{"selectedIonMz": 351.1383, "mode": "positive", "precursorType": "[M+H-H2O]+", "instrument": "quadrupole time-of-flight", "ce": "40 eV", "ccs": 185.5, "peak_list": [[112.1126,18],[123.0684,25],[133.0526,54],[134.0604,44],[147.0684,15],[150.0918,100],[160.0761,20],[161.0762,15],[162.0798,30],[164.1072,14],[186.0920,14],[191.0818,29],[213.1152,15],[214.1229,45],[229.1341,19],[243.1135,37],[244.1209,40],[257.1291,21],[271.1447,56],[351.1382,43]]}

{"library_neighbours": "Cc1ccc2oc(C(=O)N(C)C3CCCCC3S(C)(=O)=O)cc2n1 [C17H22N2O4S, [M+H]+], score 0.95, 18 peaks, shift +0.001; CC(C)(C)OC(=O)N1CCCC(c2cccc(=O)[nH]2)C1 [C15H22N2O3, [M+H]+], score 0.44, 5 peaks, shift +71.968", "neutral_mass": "368.1406", "formula": "C17H24N2O5S", "precursor_ion": "C17H23N2O4S+", "smiles": "CS(=O)(=O)N1CCC(C(=O)N(CCC(=O)O)Cc2ccccc2)CC1"}
